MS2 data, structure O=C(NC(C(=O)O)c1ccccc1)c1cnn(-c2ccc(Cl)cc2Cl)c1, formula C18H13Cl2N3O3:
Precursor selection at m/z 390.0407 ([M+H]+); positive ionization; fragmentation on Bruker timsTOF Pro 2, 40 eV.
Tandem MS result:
INTENSE, > 30 %: 238.978 [C10H5Cl2N2O+]
MODERATE, 5–30 %: 106.065 [C7H8N+], 204.009, 210.983 [C9H5Cl2N2+]
FAINT, ≤ 5 %: 79.055 [C6H7+], 171.971, 176.013, 183.971
CCS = 193.5
